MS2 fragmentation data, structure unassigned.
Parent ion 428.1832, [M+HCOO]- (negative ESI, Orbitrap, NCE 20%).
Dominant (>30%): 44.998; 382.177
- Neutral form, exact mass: 383.1845
- Precursor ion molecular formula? C22H26N3O6-
- Key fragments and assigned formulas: 382.177 C21H24N3O4-
- Which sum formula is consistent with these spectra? C21H25N3O4
- how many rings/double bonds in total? 11
- Proposed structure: CCCC(=O)Nc1ccc2c(c1)CN(C(=O)c1ccco1)C(C(=O)N(C)C)C2
- What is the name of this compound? 7-BUTANAMIDO-2-(FURAN-2-CARBONYL)-N,N-DIMETHYL-1,2,3,4-TETRAHYDROISOQUINOLINE-3-CARBOXAMIDE
